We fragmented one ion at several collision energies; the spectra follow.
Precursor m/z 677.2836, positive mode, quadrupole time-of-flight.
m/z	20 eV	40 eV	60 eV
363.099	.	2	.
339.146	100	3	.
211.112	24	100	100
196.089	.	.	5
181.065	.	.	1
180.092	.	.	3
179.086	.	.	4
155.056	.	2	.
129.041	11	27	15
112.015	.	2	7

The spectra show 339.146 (C18H19N4O3+) as the strongest signal at low energy, with 211.112 (C15H15O+) taking its place at high energy.
Ionized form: [2M+H]+. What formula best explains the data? C18H18N4O3. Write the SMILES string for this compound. c1ccc(-c2ccc(C(C)NC(=O)c3nc(=O)[nH][nH]3)cc2)c(OC)c1.
